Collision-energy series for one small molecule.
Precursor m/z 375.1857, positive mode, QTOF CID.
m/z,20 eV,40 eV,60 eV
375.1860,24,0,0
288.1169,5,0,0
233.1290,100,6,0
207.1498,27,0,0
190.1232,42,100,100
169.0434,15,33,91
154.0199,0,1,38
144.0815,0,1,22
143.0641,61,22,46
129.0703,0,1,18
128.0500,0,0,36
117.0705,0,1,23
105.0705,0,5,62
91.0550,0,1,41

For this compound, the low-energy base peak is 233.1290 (C13H17N2O2+) and the high-energy base peak is 190.1232 (C12H16NO+).
Adduct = [M+H]+
Fragments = 233.1290 C13H17N2O2+; 207.1498 C12H19N2O+; 190.1232 C12H16NO+; 169.0434 C7H9N2OS+; 154.0199 C6H6N2OS+; 144.0815 C10H10N+; 143.0641 C6H11N2S+; 129.0703 C10H9+
Formula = C19H26N4O2S
Smiles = CC(C)c1cnc(NC(=O)NC(CN2CCOCC2)c2ccccc2)s1
